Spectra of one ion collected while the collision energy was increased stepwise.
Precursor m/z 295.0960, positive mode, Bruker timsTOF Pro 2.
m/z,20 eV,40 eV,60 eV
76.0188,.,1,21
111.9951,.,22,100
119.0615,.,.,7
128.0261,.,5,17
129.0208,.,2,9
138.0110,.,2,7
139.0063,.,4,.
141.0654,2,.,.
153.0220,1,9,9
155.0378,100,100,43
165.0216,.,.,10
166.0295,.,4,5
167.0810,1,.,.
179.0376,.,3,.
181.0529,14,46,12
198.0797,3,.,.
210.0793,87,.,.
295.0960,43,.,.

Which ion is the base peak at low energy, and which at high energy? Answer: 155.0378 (C7H8ClN2+) and 111.9951 (C5H3ClN+), respectively.
- What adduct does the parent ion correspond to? [M+H-NH3]+
- Identify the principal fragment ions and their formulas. 210.0793 C10H13ClN3+, 181.0529 C9H10ClN2+, 165.0216 C8H6ClN2+, 155.0378 C7H8ClN2+, 111.9951 C5H3ClN+, 76.0188 C5H2N+
- Assigned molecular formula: C13H18ClN5O2
- SMILES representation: C(CC(=O)NC(N)=O)N1CCN(c2cc(Cl)ccn2)CC1
